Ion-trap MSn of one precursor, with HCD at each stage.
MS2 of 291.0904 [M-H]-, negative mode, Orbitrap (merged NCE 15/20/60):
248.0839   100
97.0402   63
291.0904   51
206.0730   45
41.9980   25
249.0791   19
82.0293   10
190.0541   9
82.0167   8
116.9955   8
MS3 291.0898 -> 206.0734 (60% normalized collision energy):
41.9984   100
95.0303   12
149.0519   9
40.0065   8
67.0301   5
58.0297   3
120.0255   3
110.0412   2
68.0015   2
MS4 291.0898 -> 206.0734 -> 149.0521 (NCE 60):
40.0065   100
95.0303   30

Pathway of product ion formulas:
C13H12FN4O3- -(C3H3NO2)-> C10H9FN3O- -(C2H3NO)-> C8H6FN2-
1. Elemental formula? C13H13FN4O3
2. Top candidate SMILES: C(N)(=O)c1cc(NCC(=O)Nc2cc(C)on2)ccc1F
